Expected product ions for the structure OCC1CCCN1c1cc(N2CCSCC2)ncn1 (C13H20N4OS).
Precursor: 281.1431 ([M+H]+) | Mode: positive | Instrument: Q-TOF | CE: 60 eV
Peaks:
Dominant, 30-100%: 189.114 [C10H13N4+]	123.067 [C5H7N4+]	161.083 [C8H9N4+]	135.067 [C6H7N4+]	149.083 [C7H9N4+]	153.023	209.086 [C9H13N4S+]	153.048	181.054 [C7H9N4S+]	175.102	235.101 [C11H15N4S+]	93.045	197.086 [C8H13N4S+]	148.081	98.006	137.083 [C6H9N4+].
